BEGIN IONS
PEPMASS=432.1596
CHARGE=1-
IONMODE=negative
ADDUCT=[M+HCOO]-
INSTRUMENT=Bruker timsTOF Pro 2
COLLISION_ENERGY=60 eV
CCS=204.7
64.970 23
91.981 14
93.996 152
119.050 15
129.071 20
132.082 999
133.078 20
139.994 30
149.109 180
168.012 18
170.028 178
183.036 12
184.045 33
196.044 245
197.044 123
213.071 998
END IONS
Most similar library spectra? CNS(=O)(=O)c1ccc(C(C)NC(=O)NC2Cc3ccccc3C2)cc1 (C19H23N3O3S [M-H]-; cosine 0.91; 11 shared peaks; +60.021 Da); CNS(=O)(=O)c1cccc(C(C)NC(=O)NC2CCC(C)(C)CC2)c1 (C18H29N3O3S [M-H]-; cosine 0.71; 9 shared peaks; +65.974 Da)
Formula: C20H25N3O3S
Main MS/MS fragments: 196.044 C9H10NO2S-; 149.109 C9H13N2-; 132.082 C9H10N-
What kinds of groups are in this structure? sulfonamide, urea, benzene ring
Propose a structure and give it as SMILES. CNS(=O)(=O)c1ccc(C(C)NC(=O)NC2(C)Cc3ccccc3C2)cc1
Compound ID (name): 3-(2-methyl-2,3-dihydro-1H-inden-2-yl)-1-{1-[4-(methylsulfamoyl)phenyl]ethyl}urea
